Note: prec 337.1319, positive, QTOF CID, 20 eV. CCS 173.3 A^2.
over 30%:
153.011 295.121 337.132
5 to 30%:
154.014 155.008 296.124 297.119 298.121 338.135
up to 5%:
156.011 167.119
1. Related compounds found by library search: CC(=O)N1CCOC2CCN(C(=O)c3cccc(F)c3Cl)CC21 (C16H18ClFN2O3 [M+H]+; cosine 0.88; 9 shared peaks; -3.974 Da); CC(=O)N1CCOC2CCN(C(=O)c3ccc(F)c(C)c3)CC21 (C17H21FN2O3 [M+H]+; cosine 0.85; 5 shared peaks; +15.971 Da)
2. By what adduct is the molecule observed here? [M+H]+
3. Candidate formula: C17H21ClN2O3
4. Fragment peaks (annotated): 295.121 C15H20ClN2O2+, 167.119 C9H15N2O+, 153.011 C8H6ClO+
5. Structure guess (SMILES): CC(=O)N1CCOC2CCN(C(=O)c3ccc(C)cc3Cl)CC21
6. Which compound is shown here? 1-[6-(2-chloro-4-methylbenzoyl)-octahydro-2H-pyrido[4,3-b][1,4]oxazin-4-yl]ethan-1-one
